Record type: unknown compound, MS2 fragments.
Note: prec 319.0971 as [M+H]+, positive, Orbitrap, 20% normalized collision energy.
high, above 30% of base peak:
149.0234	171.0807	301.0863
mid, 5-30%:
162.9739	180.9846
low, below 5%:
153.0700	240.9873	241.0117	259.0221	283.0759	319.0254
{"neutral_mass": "318.0892", "precursor_ion": "C20H15O4+", "fragments": "301.0863 C20H13O3+; 171.0807 C12H11O+; 149.0234 C8H5O3+", "neutral_losses": "H2O (water) to 301.0863", "formula": "C20H14O4", "rdbe": "14", "class": "Benzene and substituted derivatives / Benzophenones", "groups": "carboxylic acid, ketone, phenol, benzene ring", "smiles": "O=C(O)c1ccccc1C(=O)c1ccc(O)c(-c2ccccc2)c1", "name": "Fendizoic acid"}
